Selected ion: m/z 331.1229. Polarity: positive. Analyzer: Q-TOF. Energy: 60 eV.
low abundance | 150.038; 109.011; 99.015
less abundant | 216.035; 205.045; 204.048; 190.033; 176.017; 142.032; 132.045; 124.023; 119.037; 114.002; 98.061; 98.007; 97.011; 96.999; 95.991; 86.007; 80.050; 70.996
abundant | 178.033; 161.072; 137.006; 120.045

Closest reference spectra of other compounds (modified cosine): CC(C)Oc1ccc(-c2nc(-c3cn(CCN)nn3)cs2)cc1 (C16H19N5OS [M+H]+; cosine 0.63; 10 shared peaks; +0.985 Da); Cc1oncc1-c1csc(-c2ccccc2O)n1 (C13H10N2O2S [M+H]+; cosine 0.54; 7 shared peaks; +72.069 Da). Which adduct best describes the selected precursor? [M+H]+. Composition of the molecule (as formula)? C16H18N4O2S. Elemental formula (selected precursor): C16H19N4O2S+. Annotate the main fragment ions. 204.048 C11H10NOS+; 190.033 C10H8NOS+; 178.033 C9H8NOS+; 176.017 C9H6NOS+; 86.007 C3H4NS+. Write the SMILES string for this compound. CCCOc1ccc(-c2nc(-c3cn(CCO)nn3)cs2)cc1.
